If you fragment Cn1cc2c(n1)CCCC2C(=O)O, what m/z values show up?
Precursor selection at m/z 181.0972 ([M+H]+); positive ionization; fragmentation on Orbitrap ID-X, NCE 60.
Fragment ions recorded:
abundant: m/z 94.065 [C6H8N+] 135.092 [C8H11N2+]
less abundant: m/z 42.034 67.054 [C5H7+] 68.049 80.049 [C5H6N+] 93.057 [C6H7N+] 95.049 95.060 [C5H7N2+] 108.068 [C6H8N2+] 108.081 [C7H10N+] 120.068 [C7H8N2+]
